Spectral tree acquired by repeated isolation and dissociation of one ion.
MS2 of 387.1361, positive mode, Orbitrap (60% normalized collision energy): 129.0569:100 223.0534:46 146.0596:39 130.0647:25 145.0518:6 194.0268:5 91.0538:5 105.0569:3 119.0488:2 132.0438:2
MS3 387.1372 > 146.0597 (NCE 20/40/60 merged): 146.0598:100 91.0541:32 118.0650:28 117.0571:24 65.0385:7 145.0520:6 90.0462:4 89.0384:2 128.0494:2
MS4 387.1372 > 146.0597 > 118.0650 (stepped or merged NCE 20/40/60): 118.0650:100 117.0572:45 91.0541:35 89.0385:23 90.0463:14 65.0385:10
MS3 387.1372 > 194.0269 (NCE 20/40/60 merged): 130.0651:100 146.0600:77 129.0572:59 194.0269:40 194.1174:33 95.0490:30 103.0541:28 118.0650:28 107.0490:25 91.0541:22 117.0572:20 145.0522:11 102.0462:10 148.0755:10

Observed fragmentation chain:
C20H23N2O4S+ -(C11H15NO3S)-> C9H8NO+ -(CO)-> C8H8N+
C20H23N2O4S+ -(C11H15NO2)-> C9H8NO2S+
How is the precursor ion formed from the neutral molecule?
[M+H]+
MolecularFormula:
C20H22N2O4S
Which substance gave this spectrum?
N-[1-(4-ethoxyphenyl)-2-hydroxyethyl]-N-methylisoquinoline-5-sulfonamide
Give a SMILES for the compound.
S(=O)(=O)(c1cccc2cnccc12)N(C)C(CO)c1ccc(OCC)cc1
